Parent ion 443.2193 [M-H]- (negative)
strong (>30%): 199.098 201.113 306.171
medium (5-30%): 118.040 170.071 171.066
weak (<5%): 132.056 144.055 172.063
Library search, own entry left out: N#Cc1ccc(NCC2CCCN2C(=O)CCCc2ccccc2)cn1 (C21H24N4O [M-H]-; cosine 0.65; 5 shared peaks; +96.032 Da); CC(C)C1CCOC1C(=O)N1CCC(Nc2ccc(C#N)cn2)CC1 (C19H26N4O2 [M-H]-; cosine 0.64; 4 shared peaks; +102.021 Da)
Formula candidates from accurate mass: C15H34F2N8OS2 (+0.2 ppm), C25H28N6O2 (-1.8 ppm), C23H27F3N6 (+3.7 ppm); 67 CHNOPSFCl formulas within 5 ppm
What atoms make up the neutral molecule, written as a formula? C25H28N6O2
Write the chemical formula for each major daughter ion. 306.171 C18H20N5-, 201.113 C11H13N4-, 199.098 C11H11N4-
Superclass/class: Organoheterocyclic compounds > Piperidines
Detected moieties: amide; benzene ring; pyridine; piperidine
Can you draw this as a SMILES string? Cc1noc(C)c1CC(=O)N1CCCC2(C1)Nc1cccnc1N=C2NCc1ccccc1
Instrument: Orbitrap ID-X
CE: NCE 60
